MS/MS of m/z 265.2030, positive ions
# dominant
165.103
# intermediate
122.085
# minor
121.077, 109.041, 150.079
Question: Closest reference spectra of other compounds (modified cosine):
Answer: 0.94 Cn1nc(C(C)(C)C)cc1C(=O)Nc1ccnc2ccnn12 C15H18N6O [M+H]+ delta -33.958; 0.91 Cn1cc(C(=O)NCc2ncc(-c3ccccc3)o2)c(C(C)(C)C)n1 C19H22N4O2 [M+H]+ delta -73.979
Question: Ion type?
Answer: [M+H]+
Question: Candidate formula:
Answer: C14H24N4O
Question: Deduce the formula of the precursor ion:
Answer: C14H25N4O+
Question: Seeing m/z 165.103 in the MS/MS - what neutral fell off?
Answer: C5H12N2
Question: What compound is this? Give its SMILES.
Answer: CN(C(=O)c1cc(C(C)(C)C)nn1C)C1CCNC1
Question: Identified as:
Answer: 3-tert-butyl-N,1-dimethyl-N-(pyrrolidin-3-yl)-1H-pyrazole-5-carboxamide
Question: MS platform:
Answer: Bruker timsTOF Pro 2
Question: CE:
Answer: 40 eV
Question: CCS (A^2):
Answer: 176.7
